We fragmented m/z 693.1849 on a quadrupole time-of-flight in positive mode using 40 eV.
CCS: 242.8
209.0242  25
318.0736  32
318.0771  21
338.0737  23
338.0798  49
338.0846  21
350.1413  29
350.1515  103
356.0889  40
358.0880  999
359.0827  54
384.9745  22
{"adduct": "[2M+Na]+", "formula": "C17H15F2NO4", "smiles": "O=C(O)Cc1cccc(NC(=O)Cc2cccc(OC(F)F)c2)c1"}
